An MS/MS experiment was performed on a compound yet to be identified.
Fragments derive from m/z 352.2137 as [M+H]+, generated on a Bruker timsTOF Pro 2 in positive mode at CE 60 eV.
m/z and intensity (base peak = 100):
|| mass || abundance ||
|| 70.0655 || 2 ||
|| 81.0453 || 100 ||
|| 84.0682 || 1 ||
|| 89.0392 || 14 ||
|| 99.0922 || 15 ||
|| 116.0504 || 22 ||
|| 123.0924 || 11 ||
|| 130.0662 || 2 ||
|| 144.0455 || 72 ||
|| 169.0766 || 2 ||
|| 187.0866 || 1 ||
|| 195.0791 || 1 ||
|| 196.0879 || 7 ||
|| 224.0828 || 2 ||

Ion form [M+H]+; neutral M computed as 352.2137 - 1.0073 = 351.2064.
Mass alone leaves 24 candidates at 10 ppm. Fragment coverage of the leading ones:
C20H25N5O +1.5 ppm, 100%
C17H26FN5O2 -1.8 ppm, 95%
C18H30N3O2P -3.2 ppm, 95%
Scoring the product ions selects C20H25N5O (mass error +1.5 ppm, RDBE 11).
How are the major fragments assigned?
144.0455 C9H6NO+, loss of C11H20N4
123.0924 C7H11N2+, loss of C13H15N3O
116.0504 C8H6N+, loss of C12H20N4O
99.0922 C5H11N2+, loss of C15H15N3O
81.0453 C4H5N2+, loss of C16H21N3O
Product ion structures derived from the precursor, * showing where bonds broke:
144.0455 *C(=O)c1cc2ccccc2[nH]1
123.0924 *Cc1nccn1C(C)C
116.0504 *c1cc2ccccc2[nH]1
99.0922 *CN1CCN(*)CC1
Identified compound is 2-(4-{[1-(propan-2-yl)-1H-imidazol-2-yl]methyl}piperazine-1-carbonyl)-1H-indole; C20H25N5O; c1cnc(CN2CCN(C(=O)c3cc4ccccc4[nH]3)CC2)n1C(C)C
